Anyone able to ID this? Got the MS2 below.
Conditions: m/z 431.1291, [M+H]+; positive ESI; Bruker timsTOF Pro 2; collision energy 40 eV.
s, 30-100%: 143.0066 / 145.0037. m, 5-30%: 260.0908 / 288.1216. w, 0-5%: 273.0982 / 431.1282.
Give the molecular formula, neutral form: C21H20ClFN4O3. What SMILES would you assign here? CCCc1nc2c3cc(OC)c(OC)cc3n(Cc3ccc(F)cc3Cl)c(=O)n2n1.
